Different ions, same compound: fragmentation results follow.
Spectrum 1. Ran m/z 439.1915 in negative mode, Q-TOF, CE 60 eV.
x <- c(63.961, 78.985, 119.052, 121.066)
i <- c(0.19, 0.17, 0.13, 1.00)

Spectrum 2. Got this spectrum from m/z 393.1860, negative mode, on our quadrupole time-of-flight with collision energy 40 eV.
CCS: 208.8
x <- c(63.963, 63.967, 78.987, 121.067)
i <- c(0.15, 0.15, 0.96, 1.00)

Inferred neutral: 394.1933 from 439.1915 as [M+HCOO]-; 394.1933 from 393.1860 as [M-H]-
What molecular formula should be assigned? C20H30N2O4S
Key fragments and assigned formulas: from the [M+HCOO]- precursor, 121.066 C8H9O-; 119.052 C8H7O-; 78.985 CH3O2S-; 63.961 O2S-
What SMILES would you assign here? Cc1ccc(OC2CCN(C(=O)NCC3(CS(C)(=O)=O)CC3)CC2)cc1C
